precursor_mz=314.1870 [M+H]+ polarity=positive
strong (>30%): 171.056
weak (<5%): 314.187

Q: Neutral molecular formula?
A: C18H23N3O2
Q: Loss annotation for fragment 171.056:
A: C8H17NO
Q: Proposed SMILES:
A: CC1(C)CCCC(CNC(=O)c2ccccc2-n2cccn2)O1
Q: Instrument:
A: Bruker timsTOF Pro 2
Q: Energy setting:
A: 20 eV
Q: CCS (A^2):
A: 176.2
